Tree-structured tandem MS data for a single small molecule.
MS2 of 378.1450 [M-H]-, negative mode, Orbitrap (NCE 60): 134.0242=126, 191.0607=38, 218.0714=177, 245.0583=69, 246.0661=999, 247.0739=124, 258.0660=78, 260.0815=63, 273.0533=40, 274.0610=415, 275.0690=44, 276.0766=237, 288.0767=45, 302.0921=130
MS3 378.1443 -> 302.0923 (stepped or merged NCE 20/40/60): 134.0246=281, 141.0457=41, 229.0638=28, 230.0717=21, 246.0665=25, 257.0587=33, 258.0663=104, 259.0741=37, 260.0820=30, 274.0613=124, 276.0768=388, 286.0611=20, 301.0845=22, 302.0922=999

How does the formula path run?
C21H20N3O4- -(C3H8O2)-> C18H12N3O2-
FORMULA	C21H21N3O4
SMILES	C#Cc1cccc(Nc2ncnc3cc(OCCOC)c(OCCO)cc23)c1
